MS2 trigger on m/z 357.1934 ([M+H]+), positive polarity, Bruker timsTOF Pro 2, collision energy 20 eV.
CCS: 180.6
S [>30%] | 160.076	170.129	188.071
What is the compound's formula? C19H24N4O3
Canonical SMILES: O=C(CN1CCc2ccccc2C1=O)N1CCCC(N2CCNC2=O)C1
